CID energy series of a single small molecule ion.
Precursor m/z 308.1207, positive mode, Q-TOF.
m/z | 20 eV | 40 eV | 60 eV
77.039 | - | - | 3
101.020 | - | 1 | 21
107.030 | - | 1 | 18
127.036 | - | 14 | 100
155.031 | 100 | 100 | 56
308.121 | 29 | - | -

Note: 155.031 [C8H5F2O+] is the top peak at low CE, replaced by 127.036 [C7H5F2+] once the energy is high.
{"adduct": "[M+H]+", "fragments": "155.031 C8H5F2O+, 127.036 C7H5F2+", "formula": "C15H15F2N3O2", "smiles": "Cc1noc(C2CCN(C(=O)c3cc(C)c(F)cc3F)C2)n1", "name": "5-[1-(2,4-difluoro-5-methylbenzoyl)pyrrolidin-3-yl]-3-methyl-1,2,4-oxadiazole"}
